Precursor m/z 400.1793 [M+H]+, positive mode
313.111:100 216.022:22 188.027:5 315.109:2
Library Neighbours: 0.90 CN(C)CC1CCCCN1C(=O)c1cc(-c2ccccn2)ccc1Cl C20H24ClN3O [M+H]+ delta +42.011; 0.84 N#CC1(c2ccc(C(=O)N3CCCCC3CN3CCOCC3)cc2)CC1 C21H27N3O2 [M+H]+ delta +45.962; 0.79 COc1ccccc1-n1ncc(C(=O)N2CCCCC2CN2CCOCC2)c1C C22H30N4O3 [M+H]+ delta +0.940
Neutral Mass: 399.1714
Candidate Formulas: C22H26ClN3O2 (+1.7 ppm), C14H24F3N5O5 (-2.3 ppm), C17H24ClF2N7 (-7.4 ppm); 87 CHNOPSFCl formulas within 10 ppm
Formula: C22H26ClN3O2
Smiles: C1CCCC(CN2CCOCC2)N1C(=O)c1cc(-c2ccccn2)ccc1Cl
Instrument: Bruker timsTOF Pro 2
Collision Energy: 40 eV
Ccs: 195.1
